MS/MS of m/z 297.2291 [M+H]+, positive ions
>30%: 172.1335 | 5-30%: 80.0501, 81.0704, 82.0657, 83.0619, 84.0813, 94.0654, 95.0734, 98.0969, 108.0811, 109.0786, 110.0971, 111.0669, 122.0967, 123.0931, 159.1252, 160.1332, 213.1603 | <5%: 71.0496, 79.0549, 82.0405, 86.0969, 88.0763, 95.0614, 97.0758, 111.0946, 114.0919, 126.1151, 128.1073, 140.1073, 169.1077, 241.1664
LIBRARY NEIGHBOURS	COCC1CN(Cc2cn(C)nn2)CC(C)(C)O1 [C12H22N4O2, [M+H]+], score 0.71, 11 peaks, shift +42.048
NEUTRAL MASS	296.2212
CANDIDATE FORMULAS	C8H28N10S (-0.3 ppm), C12H29FN4O3 (-1.8 ppm), C15H28N4O2 (+2.0 ppm), C10H29ClN8 (+4.9 ppm), C8H25FN10O (+7.2 ppm)
FORMULA	C15H28N4O2
RDBE	4
SMILES	COCC1CN(Cc2cn(C(C)(C)C)nn2)CC(C)(C)O1
INSTRUMENT	Bruker timsTOF Pro 2
COLLISION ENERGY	40 eV
CCS	176.8
